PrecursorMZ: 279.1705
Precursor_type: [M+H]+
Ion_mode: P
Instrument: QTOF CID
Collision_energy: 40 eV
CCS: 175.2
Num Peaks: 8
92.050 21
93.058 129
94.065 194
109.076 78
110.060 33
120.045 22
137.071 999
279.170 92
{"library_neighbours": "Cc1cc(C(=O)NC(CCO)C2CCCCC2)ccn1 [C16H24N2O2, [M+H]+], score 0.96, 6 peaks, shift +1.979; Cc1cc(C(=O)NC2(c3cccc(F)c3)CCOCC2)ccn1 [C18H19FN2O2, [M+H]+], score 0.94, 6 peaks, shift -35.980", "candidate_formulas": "C15H22N2O3 (+0.7 ppm), C8H22N8OS (-1.8 ppm), C9H23N6O2P (+4.4 ppm), C13H27O4P (-5.3 ppm), C8H19FN8O2 (+6.2 ppm); 13 CHNOPSFCl formulas within 10 ppm", "formula": "C15H22N2O3", "smiles": "C1(C(CCO)NC(=O)c2ccnc(C)c2)CCOCC1"}
